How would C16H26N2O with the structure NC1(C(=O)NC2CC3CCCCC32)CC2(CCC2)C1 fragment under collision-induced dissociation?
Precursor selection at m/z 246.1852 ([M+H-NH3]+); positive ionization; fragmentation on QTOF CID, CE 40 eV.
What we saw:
67.0544 [100]
81.0701 [59]
109.1016 [30]
79.0541 [28]
93.0704 [26]
95.0854 [18]
77.0385 [16]
CCS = 162.6
